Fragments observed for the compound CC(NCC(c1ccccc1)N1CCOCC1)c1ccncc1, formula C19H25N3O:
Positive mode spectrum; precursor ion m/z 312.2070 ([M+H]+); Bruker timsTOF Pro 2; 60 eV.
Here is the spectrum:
large (> 30 %): 103.055 / 106.066. medium (5–30 %): 77.040 / 78.036 / 79.056 / 80.051 / 91.055 / 120.082 / 121.079. small (≤ 5 %): 93.071 / 104.050 / 105.071 / 118.066 / 130.066.
